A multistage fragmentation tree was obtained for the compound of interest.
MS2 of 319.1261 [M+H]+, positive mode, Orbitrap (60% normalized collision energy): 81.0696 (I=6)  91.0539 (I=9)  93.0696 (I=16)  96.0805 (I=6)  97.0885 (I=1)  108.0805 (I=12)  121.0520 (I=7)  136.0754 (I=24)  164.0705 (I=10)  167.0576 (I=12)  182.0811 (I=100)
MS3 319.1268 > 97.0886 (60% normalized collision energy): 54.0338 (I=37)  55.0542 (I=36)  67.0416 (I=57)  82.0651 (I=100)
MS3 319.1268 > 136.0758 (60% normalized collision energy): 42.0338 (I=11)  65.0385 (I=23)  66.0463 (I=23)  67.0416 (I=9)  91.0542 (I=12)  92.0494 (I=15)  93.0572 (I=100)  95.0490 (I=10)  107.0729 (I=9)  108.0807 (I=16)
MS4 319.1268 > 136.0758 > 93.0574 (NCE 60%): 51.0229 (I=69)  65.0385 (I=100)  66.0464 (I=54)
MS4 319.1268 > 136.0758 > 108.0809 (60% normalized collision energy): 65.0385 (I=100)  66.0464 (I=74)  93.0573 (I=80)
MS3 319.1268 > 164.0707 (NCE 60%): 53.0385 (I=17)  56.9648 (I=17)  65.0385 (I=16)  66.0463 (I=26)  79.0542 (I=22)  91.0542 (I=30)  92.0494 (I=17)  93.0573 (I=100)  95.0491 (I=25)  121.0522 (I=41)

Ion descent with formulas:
C14H18F3N2O3+ -(C6H8F3NO2)-> C8H10NO+ -(C2H3O)-> C6H7N+
C14H18F3N2O3+ -(C6H8F3NO2)-> C8H10NO+ -(CO)-> C7H10N+
C14H18F3N2O3+ -(C5H8F3NO)-> C9H10NO2+
FORMULA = C14H17F3N2O3
SMILES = CC(C)c1ccc(C(=O)N2CCOC(C(F)(F)F)C2)c(=O)[nH]1
